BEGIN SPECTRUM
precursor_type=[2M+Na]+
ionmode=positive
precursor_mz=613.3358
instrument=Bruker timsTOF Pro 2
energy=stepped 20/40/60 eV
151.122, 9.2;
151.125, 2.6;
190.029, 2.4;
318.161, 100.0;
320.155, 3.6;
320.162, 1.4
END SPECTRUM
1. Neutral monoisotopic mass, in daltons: 295.1718
2. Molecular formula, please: C15H25N3OS
3. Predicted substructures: tertiary amine; urea; pyrrolidine; thiophene
4. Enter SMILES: CC(CNC(=O)N1CCC(CN(C)C)C1)c1cccs1
